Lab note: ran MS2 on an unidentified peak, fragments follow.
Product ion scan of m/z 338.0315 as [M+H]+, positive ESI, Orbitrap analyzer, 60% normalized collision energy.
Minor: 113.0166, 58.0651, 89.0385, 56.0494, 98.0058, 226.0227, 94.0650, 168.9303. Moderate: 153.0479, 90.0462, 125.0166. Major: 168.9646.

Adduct [M+H]+ -> M = 338.0315 - 1.0073 = 337.0242 Da
Elemental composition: C14H16BrN3S, -1.8 ppm, RDBE 8.
Product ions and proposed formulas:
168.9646 C7H6Br+, loss of C7H11N3S
153.0479 C7H9N2S+, loss of C7H8BrN
125.0166 C5H5N2S+, loss of C9H12BrN
90.0462 C7H6+, loss of C7H11BrN3S
Substructures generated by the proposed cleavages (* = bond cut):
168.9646 *Cc1ccc(Br)cc1
153.0479 *CCCSc1ncccn1
125.0166 *CSc1ncccn1
90.0462 *Cc1ccc(*)cc1
Structure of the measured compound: N-(4-bromobenzyl)-3-(pyrimidin-2-ylsulfanyl)propan-1-amine, C14H16BrN3S, Brc1ccc(CNCCCSc2ncccn2)cc1.
